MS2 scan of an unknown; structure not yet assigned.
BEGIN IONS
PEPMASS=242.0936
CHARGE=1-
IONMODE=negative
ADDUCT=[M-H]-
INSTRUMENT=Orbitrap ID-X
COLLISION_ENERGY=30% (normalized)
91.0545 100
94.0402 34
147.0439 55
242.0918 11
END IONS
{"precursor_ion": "C13H12N3O2-", "fragments": "147.0439 C7H5N3O-", "formula": "C13H13N3O2", "rdbe": "9", "smiles": "n1cccnc1NC(Cc1ccccc1)C(=O)O", "name": "(2S)-3-phenyl-2-[(pyrimidin-2-yl)amino]propanoic acid"}
